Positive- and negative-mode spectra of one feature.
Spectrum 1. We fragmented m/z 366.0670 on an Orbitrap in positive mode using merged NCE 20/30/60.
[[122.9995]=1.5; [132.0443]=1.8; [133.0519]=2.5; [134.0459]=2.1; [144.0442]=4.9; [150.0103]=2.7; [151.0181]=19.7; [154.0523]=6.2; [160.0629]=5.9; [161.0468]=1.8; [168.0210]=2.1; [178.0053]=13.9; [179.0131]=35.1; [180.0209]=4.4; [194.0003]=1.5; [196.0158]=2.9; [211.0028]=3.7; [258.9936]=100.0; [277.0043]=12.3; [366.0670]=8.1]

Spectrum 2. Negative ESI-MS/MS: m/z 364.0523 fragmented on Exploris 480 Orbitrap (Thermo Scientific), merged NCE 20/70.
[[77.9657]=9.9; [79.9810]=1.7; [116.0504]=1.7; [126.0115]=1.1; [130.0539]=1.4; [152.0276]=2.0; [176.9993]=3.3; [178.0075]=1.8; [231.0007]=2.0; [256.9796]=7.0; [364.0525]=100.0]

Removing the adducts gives 365.0597 from 366.0670 as [M+H]+, 365.0596 from 364.0523 as [M-H]-.
FORMULA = C16H16ClN3O3S
FRAGMENTS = from the [M-H]- precursor, 256.9796 C9H6ClN2O3S-, 176.9993 C9H4ClNO-, 77.9657 NO2S-
NAME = BIDD:GT0410
SMILES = Cc1ccccc1N1C(=O)c2cc(S(N)(=O)=O)c(Cl)cc2NC1C
